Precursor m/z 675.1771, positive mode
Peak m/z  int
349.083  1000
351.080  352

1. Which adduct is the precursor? [2M+Na]+
2. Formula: C17H15ClN4O
3. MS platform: Bruker timsTOF Pro 2
4. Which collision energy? stepped 20/40/60 eV
5. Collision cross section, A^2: 255.7
